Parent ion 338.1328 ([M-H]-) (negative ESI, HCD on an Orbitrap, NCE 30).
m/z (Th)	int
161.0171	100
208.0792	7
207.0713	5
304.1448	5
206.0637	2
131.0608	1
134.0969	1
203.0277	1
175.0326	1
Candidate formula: C19H21N3OS. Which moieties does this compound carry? amide, thioether, benzene ring, imidazole. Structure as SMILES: Cc1cc(C)c(NC(=O)CSCc2nc3ccccc3[nH]2)c(C)c1. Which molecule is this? 2-[(1H-benzimidazol-2-ylmethyl)sulfanyl]-N-mesitylacetamide.
